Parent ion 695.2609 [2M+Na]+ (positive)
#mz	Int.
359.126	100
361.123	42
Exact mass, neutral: 336.1353. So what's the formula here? C16H21ClN4O2. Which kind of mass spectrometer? Bruker timsTOF Pro 2. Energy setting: 40 eV. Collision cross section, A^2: 247.8.
